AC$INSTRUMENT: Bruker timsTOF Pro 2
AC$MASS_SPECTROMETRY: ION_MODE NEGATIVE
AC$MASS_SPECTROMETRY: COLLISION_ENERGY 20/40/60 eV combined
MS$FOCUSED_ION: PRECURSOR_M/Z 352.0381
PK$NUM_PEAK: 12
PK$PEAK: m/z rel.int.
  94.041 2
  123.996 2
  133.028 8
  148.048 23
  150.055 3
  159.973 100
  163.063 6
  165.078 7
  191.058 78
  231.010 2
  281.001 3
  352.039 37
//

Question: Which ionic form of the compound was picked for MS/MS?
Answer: [M-H]-
Question: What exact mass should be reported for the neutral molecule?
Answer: 353.0446
Question: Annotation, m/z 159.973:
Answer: C6H4Cl2N-
Question: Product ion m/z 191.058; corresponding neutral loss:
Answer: C6H5Cl2N
Question: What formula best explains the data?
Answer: C14H13Cl2N5O2
Question: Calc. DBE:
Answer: 10
Question: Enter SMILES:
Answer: CN(CC(=O)Nc1ccc(Cl)c(Cl)c1)C(=O)c1nccnc1N
